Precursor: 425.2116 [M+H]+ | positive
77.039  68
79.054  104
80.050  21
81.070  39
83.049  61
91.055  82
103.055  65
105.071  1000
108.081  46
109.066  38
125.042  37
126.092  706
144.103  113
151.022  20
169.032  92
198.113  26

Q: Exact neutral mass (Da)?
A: 424.2032
Q: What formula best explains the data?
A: C21H32N2O5S
Q: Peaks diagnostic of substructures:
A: 77.039 = phenyl
Q: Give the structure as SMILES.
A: Cc1ccc(C)c(S(=O)(=O)NCCC(=O)N2CCCC(CC(=O)OC(C)C)C2)c1
Q: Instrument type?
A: Bruker timsTOF Pro 2
Q: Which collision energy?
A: 60 eV
Q: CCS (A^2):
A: 201.2
